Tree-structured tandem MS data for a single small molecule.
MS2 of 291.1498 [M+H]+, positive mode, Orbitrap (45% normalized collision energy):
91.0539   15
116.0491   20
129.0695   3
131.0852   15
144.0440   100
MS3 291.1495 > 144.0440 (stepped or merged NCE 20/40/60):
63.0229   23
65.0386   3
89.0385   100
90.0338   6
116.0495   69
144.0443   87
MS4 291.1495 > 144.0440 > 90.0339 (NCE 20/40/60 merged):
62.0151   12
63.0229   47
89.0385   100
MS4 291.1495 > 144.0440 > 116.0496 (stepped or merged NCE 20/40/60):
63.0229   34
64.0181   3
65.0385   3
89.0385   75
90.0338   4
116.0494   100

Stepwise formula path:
C19H19N2O+ -(C10H13N)-> C9H6NO+ -(C3H2O)-> C6H4N+
C19H19N2O+ -(C10H13N)-> C9H6NO+ -(CO)-> C8H6N+
- What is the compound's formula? C19H18N2O
- Propose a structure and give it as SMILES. Cc1c(C#N)cccc1C(=O)N1CCC(c2ccccc2)C1
